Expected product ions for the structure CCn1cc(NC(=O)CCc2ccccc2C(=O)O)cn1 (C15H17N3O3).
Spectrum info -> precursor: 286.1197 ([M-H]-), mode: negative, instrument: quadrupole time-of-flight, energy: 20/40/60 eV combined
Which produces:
dominant [>30%]: m/z 242.131 [C14H16N3O-]
intermediate [5-30%]: m/z 108.021 [C4H2N3O-] 131.050 [C9H7O-] 286.121 [C15H16N3O3-]
minor [<5%]: m/z 103.055 [C8H7-] 169.078 213.091
Ion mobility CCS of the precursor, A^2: 170.6
